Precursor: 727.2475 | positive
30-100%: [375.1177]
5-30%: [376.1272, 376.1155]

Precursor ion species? [2M+Na]+
Enter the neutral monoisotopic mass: 352.1284
Which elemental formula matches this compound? C17H16N6O3
Identify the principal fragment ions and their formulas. 375.1177 C17H16N6NaO3+
Instrument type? Bruker timsTOF Pro 2
CE: 20 eV
Collision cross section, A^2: 266.9
